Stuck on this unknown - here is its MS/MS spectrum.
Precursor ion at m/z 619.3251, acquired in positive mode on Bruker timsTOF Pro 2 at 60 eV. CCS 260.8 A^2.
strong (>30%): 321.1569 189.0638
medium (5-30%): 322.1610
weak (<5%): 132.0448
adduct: [2M+Na]+
neutral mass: 298.1681
precursor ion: C36H44N4NaO4+
formula: C18H22N2O2
smiles: Cc1ccc(C)c(C(C)N(C)C(=O)c2c[nH]c(C)cc2=O)c1
name: N-[1-(2,5-dimethylphenyl)ethyl]-N,6-dimethyl-4-oxo-1,4-dihydropyridine-3-carboxamide
